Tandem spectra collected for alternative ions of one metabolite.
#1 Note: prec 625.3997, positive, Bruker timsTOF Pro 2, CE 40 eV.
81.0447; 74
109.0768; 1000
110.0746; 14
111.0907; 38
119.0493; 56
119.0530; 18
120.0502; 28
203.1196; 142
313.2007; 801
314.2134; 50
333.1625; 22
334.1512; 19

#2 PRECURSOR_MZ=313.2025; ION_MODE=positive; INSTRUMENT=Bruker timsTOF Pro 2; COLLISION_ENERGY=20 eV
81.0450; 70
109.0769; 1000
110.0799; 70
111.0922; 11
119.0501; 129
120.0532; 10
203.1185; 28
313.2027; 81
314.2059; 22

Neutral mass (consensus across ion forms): 312.1962 from 625.3997 as [2M+H]+; 312.1952 from 313.2025 as [M+H]+
1. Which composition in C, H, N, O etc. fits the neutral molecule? C18H24N4O
2. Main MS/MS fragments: from the [M+H]+ precursor, 119.0501 C8H7O+; 109.0769 C6H9N2+; 81.0450 C4H5N2+
3. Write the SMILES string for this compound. CCn1nccc1CN1CCN(C(=O)c2ccc(C)cc2)CC1
